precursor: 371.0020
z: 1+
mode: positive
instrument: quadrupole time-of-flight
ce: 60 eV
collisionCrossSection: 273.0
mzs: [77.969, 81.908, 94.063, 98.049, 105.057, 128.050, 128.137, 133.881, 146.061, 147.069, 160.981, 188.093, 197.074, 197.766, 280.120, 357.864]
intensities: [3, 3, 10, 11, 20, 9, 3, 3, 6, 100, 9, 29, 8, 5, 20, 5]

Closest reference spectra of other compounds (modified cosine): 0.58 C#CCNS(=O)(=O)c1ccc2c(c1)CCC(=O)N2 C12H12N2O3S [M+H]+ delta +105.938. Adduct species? [M+H]+. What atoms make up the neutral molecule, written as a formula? C15H12Cl2N2O3S. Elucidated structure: c1cc(Cl)c(Cl)cc1NS(=O)(=O)c1ccc2c(c1)CCC(=O)N2.
